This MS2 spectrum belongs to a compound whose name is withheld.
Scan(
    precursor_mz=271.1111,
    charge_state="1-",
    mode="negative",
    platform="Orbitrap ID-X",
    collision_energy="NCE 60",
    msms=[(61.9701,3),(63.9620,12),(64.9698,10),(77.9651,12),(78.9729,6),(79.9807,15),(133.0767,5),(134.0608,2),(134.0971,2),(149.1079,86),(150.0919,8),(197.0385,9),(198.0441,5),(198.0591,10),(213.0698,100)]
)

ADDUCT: [M-H]-
FORMULA: C12H20N2O3S
SMILES: CC(O)CNS(=O)(=O)c1ccc(C(C)(C)C)nc1
